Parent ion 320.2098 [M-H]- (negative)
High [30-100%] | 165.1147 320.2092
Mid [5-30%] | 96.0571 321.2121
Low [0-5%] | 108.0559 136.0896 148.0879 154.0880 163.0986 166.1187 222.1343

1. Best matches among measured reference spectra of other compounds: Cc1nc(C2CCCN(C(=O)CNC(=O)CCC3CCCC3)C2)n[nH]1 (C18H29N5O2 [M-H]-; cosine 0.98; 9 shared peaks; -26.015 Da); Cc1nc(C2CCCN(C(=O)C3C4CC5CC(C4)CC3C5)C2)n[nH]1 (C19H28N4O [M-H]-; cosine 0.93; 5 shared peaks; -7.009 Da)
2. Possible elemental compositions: C16H27N5O2 (+1.9 ppm), C14H32N3O3P (-3.3 ppm), C16H35NOS2 (+3.3 ppm), C15H32ClN3O2 (-3.8 ppm), C11H28ClN9 (+4.5 ppm); 10 CHNOPSFCl formulas within 10 ppm
3. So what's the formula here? C16H27N5O2
4. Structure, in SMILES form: Cc1nc(C2CCCN(C(=O)CNC(=O)CCC(C)C)C2)n[nH]1
5. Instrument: Bruker timsTOF Pro 2
6. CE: 20/40/60 eV combined
7. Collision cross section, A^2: 188.5
